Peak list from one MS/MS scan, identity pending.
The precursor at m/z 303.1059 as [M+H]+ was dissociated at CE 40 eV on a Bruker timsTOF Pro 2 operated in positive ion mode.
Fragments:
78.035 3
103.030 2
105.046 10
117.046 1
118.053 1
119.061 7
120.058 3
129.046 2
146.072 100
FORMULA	C15H12F2N4O
SMILES	CN(CC(=O)Nc1cc(F)cc(F)c1)c1ncccc1C#N
